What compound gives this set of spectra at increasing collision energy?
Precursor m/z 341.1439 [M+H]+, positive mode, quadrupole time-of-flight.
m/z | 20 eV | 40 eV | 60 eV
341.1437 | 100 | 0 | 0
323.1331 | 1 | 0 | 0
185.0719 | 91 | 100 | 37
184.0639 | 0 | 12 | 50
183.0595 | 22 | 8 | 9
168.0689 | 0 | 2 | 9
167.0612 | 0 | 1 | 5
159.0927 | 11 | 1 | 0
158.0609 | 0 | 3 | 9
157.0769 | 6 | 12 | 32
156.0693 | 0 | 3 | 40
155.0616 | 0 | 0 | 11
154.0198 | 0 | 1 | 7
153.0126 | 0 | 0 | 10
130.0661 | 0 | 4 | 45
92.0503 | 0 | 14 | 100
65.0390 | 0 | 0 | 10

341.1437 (C18H21N4OS+) rules the low-energy spectrum, and 92.0503 (C6H6N+) rules the high-energy one.
Assign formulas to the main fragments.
185.0719 C11H9N2O+; 184.0639 C11H8N2O+; 183.0595 C8H11N2OS+; 159.0927 C10H11N2+; 157.0769 C10H9N2+; 156.0693 C10H8N2+; 155.0616 C10H7N2+; 92.0503 C6H6N+
Formula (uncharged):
C18H20N4OS
Any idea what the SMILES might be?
CCC(C)c1csc(NC(=O)c2cccn2Cc2ccncc2)n1
State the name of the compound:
N-[4-(butan-2-yl)-1,3-thiazol-2-yl]-1-[(pyridin-4-yl)methyl]-1H-pyrrole-2-carboxamide
